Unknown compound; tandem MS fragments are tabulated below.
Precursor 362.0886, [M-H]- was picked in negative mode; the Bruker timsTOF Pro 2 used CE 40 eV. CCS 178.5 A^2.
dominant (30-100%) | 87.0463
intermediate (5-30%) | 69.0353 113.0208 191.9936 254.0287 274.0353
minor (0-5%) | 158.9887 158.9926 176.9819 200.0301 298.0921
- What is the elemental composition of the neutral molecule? C15H19F2NO5S
- Structure, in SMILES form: CC(C)(C(=O)O)C1(O)CCN(S(=O)(=O)c2cccc(F)c2F)CC1
